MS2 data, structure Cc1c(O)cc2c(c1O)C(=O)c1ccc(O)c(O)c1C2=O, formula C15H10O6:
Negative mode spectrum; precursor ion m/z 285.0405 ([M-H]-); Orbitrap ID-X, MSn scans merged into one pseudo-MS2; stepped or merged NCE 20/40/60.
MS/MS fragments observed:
185.0606; 0.35 / 186.0321; 0.05 / 198.0320; 0.11 / 213.0193; 0.05 / 213.0555; 0.43 / 214.0271; 0.05 /
229.0502; 0.05 / 240.0427; 0.07 / 241.0506; 0.43 / 242.0220; 0.47 / 257.0452; 0.26 / 285.0403; 1.00
